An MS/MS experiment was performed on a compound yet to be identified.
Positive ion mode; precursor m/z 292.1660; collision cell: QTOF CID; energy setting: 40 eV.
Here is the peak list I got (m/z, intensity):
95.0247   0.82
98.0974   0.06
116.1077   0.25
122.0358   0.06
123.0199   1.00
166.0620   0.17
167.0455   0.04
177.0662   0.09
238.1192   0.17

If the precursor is [M+H]+, then M = 292.1660 - 1.0073 = 291.1587 Da.
Candidate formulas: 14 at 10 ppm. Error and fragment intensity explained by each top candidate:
C8H21N9OS -0.9 ppm, 60%
C15H21N3O3 +1.5 ppm, 100%
C13H26NO4P -4.2 ppm, 62%
C10H22ClN7O +4.4 ppm, 67%
Formula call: C15H21N3O3 | +1.5 ppm | RDBE 7
Major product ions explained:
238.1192 C11H16N3O3+, loss of C4H6
177.0662 C9H9N2O2+, loss of C6H13NO
166.0620 C7H8N3O2+, loss of C8H14O
123.0199 C5H3N2O2+, loss of C10H19NO
116.1077 C6H14NO+, loss of C9H8N2O2
98.0974 C6H12N+, loss of C9H10N2O3
95.0247 C4H3N2O+, loss of C11H19NO2
Portions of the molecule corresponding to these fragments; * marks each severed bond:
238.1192 *Oc1cnc(C(=O)N2CCOCC(C)C2)cn1
177.0662 *C(=O)c1cnc(OCC2CC2)cn1
123.0199 *Oc1cnc(C(*)=O)cn1
116.1077 *N1CCOCC(C)C1
We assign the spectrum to 4-[5-(cyclopropylmethoxy)pyrazine-2-carbonyl]-6-methyl-1,4-oxazepane, formula C15H21N3O3, SMILES CC1COCCN(C(=O)c2cnc(OCC3CC3)cn2)C1.
